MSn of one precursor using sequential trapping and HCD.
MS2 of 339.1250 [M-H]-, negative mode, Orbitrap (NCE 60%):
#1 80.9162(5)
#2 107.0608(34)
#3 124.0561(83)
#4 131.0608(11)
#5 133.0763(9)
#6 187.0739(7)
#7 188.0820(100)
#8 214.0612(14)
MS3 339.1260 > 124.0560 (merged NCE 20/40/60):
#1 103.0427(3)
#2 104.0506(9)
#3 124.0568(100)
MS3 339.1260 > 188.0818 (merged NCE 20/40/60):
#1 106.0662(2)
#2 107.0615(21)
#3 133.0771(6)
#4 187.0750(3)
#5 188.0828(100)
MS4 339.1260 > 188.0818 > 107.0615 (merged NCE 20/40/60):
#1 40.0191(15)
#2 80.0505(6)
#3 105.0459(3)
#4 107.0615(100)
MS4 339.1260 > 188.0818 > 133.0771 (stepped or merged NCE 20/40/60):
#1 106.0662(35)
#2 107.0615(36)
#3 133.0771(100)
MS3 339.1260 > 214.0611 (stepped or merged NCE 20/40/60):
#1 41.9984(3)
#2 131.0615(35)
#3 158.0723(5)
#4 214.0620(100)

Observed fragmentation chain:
C18H16FN4O2- -(C11H9N3O2)-> C7H7FN-
C18H16FN4O2- -(C8H6FNO)-> C10H10N3O- -(C2HNO)-> C8H9N2-
C18H16FN4O2- -(C7H8FN)-> C11H8N3O2-
Proposed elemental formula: C18H17FN4O2
Which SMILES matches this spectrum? Cc1ccn2c(=O)c(NC(=O)Nc3ccc(C)c(F)c3)c(C)nc2c1
